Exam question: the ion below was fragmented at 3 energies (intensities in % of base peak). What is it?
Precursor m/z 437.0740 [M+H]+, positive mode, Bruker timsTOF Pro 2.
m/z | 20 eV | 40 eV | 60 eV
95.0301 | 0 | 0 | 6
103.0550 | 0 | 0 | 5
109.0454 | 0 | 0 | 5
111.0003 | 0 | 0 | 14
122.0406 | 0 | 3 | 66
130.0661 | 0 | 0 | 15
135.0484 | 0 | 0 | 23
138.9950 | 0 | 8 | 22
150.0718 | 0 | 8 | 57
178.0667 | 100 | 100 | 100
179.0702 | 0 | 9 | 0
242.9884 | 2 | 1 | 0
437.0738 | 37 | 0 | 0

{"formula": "C20H18ClFN2O4S", "smiles": "O=C1CC(NC(=O)C2(S(=O)(=O)c3ccc(Cl)cc3)CC2)CN1c1ccccc1F"}
